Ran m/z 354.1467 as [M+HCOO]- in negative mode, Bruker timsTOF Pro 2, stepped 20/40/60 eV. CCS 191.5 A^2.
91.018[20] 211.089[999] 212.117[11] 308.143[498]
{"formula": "C15H20FN3O3", "fragments": "308.143 C15H19FN3O3-, 211.089 C10H12FN2O2-", "smiles": "CCOc1ccc(CNC(=O)NC2CC(=O)N(C)C2)cc1F"}
